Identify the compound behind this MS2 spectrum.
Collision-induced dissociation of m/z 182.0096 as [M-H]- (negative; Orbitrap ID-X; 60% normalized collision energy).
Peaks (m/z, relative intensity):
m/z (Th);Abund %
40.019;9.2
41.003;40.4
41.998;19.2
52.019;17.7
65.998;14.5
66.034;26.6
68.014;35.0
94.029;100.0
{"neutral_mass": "183.0168", "precursor_ion": "C7H4NO5-", "fragments": "94.029 C5H4NO-, 66.034 C4H4N-", "formula": "C7H5NO5", "class": "Pyridinecarboxylic acids and derivatives", "smiles": "O=C(O)c1cc(=O)cc(C(=O)O)[nH]1", "name": "Chelidamic acid"}
